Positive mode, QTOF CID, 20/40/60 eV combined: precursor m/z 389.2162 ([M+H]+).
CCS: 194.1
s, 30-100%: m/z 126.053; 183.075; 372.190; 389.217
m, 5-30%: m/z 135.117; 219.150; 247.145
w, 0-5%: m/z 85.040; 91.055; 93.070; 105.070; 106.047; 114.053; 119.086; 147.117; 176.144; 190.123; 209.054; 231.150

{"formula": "C18H27F3N4O2", "fragments": "372.190 C18H25F3N3O2+; 183.075 C6H10F3N2O+; 126.053 C4H7F3N+", "neutral_losses": "H3N (ammonia) to 372.190", "groups": "lactam; primary amine; urea; trifluoromethyl", "smiles": "C1C2CC3CC(C2)C(N)(CNC(=O)N2CC(=O)N(CCC(F)(F)F)C2)C1C3", "name": "N-[(2-aminoadamantan-2-yl)methyl]-4-oxo-3-(3,3,3-trifluoropropyl)imidazolidine-1-carboxamide"}
